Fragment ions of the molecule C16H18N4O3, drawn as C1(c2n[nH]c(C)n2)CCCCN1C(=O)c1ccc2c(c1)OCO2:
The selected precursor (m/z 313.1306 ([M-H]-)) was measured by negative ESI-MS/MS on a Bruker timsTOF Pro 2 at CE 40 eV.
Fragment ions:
121.027;0.078
132.056;1.000
136.086;0.210
148.087;0.990
164.035;0.183
CCS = 188.2
